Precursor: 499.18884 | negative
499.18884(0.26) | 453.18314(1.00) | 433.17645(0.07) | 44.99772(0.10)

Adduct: [M+HCOO]-
Candidate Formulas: C22H34ClF3O2S (-3.0 ppm), C20H27F5N2O4 (+3.4 ppm), C24H32ClFO5 (-3.5 ppm), C21H36Cl2O6 (+3.8 ppm), C24H30F3O3P (+4.8 ppm); 104 CHNOPSFCl formulas within 5 ppm
Formula: C24H32ClFO5
Fragments: 453.18314 C24H31ClFO5-
Class: Lipids and lipid-like molecules > Steroids and steroid derivatives > Pregnane steroids
Smiles: CC1(C)OC2CC3C4CCC5=CC(=O)CCC5(C)C4(F)C(O)CC3(C)C2(C(=O)CCl)O1
Name: halcinonide
Instrument: Orbitrap ID-X
Collision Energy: merged NCE 15/20/60
